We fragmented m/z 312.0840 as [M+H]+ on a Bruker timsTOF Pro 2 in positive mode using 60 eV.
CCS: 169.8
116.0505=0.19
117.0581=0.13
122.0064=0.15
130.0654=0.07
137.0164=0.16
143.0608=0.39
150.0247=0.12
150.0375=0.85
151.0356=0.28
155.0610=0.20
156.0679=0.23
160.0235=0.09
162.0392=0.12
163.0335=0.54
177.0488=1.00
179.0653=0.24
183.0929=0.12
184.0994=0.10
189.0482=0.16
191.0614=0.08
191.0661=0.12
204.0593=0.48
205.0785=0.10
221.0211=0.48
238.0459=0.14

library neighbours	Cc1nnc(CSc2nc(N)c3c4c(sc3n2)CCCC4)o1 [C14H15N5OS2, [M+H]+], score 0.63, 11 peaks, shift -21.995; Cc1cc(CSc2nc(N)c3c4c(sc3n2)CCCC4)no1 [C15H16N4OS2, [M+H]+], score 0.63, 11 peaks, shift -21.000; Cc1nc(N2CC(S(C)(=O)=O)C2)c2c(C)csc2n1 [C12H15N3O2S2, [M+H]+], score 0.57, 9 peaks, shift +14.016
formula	C13H17N3O2S2
fragments	221.0211 C10H9N2S2+; 204.0593 C10H10N3S+; 189.0482 C10H9N2S+
rdbe	7
groups	alcohol, thioether, thiophene, pyrimidine
smiles	Nc1nc(SCC(O)CO)nc2sc3c(c12)CCCC3
